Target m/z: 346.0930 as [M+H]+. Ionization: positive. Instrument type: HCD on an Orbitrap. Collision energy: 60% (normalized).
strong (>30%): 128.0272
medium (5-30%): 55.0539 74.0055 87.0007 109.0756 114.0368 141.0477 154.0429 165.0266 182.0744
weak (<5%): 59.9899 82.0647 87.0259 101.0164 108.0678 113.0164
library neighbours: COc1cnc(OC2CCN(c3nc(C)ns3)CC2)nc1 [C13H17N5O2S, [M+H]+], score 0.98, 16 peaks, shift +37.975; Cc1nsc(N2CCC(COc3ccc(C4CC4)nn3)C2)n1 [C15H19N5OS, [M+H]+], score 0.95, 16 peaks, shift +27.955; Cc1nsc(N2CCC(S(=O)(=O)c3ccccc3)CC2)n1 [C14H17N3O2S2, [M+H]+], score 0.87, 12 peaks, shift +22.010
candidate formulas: C15H17F2NO4S (+3.2 ppm), C15H20FNO3S2 (-3.3 ppm), C13H14F3N5OS (-4.0 ppm); 42 CHNOPSFCl formulas within 5 ppm
formula: C13H14F3N5OS
smiles: Cc1nsc(N2CCC(Oc3nccc(C(F)(F)F)n3)CC2)n1
